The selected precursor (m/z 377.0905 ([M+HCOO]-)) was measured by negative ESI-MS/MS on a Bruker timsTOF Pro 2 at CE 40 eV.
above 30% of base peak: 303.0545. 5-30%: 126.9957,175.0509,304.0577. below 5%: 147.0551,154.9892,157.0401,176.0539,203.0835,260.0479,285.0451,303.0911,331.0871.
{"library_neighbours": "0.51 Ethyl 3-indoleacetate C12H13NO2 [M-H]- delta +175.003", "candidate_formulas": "C17H17ClN2O3 (-1.4 ppm), C16H14F2N4S (+4.7 ppm), C13H18F2N4S2 (-5.4 ppm), C8H18F2N6O2S2 (+6.7 ppm), C15H14ClFN6 (-8.9 ppm); 80 CHNOPSFCl formulas within 10 ppm", "formula": "C17H17ClN2O3", "fragments": "303.0545 C15H12ClN2O3-, 175.0509 C9H7N2O2-, 157.0401 C9H5N2O-, 147.0551 C8H7N2O-, 126.9957 C6H4ClO-", "smiles": "CCOc1cc(Cl)ccc1C(=O)NCc1cccc(C(N)=O)c1"}
